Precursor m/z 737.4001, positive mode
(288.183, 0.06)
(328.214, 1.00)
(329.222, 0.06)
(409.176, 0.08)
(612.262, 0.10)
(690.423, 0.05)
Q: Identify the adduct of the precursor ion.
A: [2M+H]+
Q: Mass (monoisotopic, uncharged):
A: 368.1961
Q: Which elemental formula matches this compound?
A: C19H24N6O2
Q: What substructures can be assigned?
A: amide, lactam, tertiary amine, benzene ring, piperazine
Q: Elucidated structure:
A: O=C(CCn1cncn1)N1CCN(C2CCN(c3ccccc3)C2=O)CC1
Q: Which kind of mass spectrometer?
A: Bruker timsTOF Pro 2
Q: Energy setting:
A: 20/40/60 eV combined
Q: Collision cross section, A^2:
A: 243.7
